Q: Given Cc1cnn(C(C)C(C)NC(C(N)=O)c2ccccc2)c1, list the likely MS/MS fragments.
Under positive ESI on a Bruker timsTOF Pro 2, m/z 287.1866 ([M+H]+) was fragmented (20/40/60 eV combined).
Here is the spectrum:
79.0546 243 C6H7+
83.0608 72 C4H7N2+
91.0550 243 C7H7+
100.0765 138
106.0660 999 C7H8N+
134.0609 209 C8H8NO+
151.0875 74 C8H11N2O+
160.1130 560 C11H14N+
188.1076 90 C12H14NO+
205.1343 616 C12H17N2O+
242.1658 327 C15H20N3+
287.1863 287 C16H23N4O+
